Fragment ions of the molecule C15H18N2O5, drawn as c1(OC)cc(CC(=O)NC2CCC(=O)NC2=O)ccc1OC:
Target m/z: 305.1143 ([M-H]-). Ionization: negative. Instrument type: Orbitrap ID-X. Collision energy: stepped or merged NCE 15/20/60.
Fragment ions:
Strong: m/z 127.0508
Medium: m/z 41.9981,109.0402,177.0551,305.1132
Weak: m/z 67.0296,82.0293,147.0083
